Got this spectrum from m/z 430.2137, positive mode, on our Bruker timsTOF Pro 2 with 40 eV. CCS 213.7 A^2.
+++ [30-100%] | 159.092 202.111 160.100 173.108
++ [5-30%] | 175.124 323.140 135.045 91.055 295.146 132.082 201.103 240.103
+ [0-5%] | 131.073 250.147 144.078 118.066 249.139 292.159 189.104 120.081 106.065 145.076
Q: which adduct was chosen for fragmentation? [M+H]+
What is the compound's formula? C26H27N3O3
Predicted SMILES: O=C(NCc1ccccc1)c1ccccc1OCC(=O)N1CCN(c2ccccc2)CC1
